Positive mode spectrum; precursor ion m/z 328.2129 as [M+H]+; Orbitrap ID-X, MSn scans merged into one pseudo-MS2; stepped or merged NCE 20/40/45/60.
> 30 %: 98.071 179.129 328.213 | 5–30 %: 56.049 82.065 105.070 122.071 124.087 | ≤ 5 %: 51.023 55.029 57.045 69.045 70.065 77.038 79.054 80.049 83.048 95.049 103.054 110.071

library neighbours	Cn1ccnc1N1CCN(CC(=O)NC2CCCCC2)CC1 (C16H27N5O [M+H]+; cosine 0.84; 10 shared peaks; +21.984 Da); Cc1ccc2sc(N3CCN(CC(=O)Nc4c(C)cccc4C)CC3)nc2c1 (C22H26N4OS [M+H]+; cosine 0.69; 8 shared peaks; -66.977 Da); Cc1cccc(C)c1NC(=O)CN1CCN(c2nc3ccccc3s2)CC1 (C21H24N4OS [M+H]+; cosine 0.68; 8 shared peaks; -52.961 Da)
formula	C18H25N5O
fragments	179.129 C9H15N4+; 124.087 C6H10N3+; 105.070 C8H9+; 98.071 C4H8N3+; 82.065 C5H8N+
rdbe	9
groups	amide; tertiary amine; benzene ring; piperazine; imidazole
smiles	Cc1ccc(CNC(=O)CN2CCN(c3nccn3C)CC2)cc1
